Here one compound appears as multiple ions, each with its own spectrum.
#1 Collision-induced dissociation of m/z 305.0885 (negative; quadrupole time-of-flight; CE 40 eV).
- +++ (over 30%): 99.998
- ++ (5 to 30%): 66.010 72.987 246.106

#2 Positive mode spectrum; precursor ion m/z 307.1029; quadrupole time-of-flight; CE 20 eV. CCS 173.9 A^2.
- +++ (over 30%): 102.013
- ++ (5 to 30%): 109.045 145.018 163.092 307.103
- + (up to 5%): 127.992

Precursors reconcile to 306.0958 from 305.0885 as [M-H]-, 306.0956 from 307.1029 as [M+H]+.
FORMULA: C14H15FN4OS
FRAGMENTS: from the [M-H]- precursor, 99.998 C2H2N3S-
SMILES: O=C(Nc1nncs1)NC(c1ccc(F)cc1)C1CCC1
NAME: 1-[cyclobutyl(4-fluorophenyl)methyl]-3-(1,3,4-thiadiazol-2-yl)urea
